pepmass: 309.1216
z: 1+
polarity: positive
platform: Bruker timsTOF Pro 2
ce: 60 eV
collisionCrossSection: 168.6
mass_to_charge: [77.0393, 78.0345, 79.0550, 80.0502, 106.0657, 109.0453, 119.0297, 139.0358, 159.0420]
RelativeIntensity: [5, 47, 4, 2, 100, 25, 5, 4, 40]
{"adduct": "[M+H]+", "formula": "C16H15F3N2O", "smiles": "CC(NC(=O)Cc1cccc(C(F)(F)F)c1)c1ccccn1"}
